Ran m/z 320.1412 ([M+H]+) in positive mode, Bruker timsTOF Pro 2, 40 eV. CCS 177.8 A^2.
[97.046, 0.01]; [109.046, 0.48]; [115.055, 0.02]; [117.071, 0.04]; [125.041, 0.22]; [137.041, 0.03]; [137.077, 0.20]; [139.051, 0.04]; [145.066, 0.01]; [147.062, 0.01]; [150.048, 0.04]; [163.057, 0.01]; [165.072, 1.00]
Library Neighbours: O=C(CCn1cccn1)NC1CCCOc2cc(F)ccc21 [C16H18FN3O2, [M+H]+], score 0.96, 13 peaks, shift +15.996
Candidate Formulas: C16H18FN3O3 (+2.2 ppm), C13H23Cl2N5 (+2.7 ppm), C14H20F3N3S (+2.9 ppm), C11H21N5O4S (+7.8 ppm), C13H19F6NO (-9.9 ppm); 45 CHNOPSFCl formulas within 10 ppm
Formula: C16H18FN3O3
Fragments: 165.072 C10H10FO+, 137.077 C9H10F+, 125.041 C7H6FO+, 109.046 C7H6F+
Diagnostic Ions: 109.046 = fluorobenzyl
Smiles: Cc1noc(CCC(=O)NC2CCCOc3cc(F)ccc32)n1
